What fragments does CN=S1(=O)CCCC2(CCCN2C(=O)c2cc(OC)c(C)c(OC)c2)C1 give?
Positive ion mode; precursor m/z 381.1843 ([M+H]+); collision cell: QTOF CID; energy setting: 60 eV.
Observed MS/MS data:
High (above 30% of base peak): 91.055 [C7H7+], 123.081 [C8H11O+], 151.076 [C9H11O2+], 179.071 [C10H11O3+], 244.106, 260.129 [C15H18NO3+]. Mid (5-30%): 77.040 [C6H5+], 108.058 [C7H8O+], 136.053 [C8H8O2+], 165.092, 178.088 [C10H12NO2+], 204.103 [C12H14NO2+], 215.095 [C13H13NO2+], 216.102 [C13H14NO2+], 217.111 [C13H15NO2+], 230.083, 232.134 [C14H18NO2+], 233.105, 245.105, 246.113 [C14H16NO3+].
Collision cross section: 194.2
